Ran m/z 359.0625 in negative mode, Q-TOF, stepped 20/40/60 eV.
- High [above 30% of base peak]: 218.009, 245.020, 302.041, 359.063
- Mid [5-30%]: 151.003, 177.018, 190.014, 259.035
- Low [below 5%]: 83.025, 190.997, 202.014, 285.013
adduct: [M-H]-
formula: C16H13FN4O3S
smiles: CNC(=O)NC(=O)COc1ncnc2scc(-c3ccc(F)cc3)c12
